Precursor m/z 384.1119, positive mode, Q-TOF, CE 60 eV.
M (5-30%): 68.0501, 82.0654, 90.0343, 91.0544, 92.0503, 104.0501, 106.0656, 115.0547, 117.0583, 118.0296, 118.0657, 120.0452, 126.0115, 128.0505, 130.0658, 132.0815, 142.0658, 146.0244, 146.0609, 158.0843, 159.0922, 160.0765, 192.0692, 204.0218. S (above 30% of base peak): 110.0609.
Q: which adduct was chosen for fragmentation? [M+H]+. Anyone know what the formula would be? C20H18ClN3O3. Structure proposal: Cc1noc(C)c1CC(=O)Nc1cccc(C(=O)Nc2ccc(Cl)cc2)c1. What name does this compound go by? N-(4-chlorophenyl)-3-[2-(3,5-dimethyl-1,2-oxazol-4-yl)acetamido]benzamide.
